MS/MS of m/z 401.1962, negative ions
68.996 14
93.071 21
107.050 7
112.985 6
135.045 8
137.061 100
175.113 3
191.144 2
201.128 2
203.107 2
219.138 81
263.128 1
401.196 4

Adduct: [M-H]-
Formula: C23H30O6
Class: Fatty acid esters
Np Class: Terpenoids > Sesquiterpenoids
Smiles: CC=CC=CC=CC(=O)OC1C=C(C=O)C(O)(C(=O)O)C2(C)CCCC(C)(C)C12
Name: Ustusoic acid B
Reported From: Aspergillus ustus
Instrument: Orbitrap ID-X, MSn scans merged into one pseudo-MS2
Collision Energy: NCE 20/30/40/60 merged
